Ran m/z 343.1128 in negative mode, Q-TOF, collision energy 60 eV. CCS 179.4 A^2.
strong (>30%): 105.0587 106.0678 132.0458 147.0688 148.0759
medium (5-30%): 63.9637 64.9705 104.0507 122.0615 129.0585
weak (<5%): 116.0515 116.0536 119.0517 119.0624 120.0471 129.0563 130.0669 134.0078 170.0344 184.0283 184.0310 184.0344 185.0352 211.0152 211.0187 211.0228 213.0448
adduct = [M-H]-
candidate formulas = C18H20N2O3S (+1.8 ppm), C10H19ClF2N6O3 (+7.4 ppm), C23H20OS (-9.9 ppm); 80 CHNOPSFCl formulas within 10 ppm
formula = C18H20N2O3S
precursor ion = C18H19N2O3S-
fragments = 148.0759 C9H10NO-; 147.0688 C9H9NO-; 132.0458 C8H6NO-; 106.0678 C7H8N-; 105.0587 C7H7N-; 104.0507 C7H6N-; 64.9705 HO2S-; 63.9637 O2S-
groups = amide, sulfonamide, benzene ring
smiles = C1(c2ccccc2)CC1NS(=O)(=O)c1ccc(C)c(NC(C)=O)c1
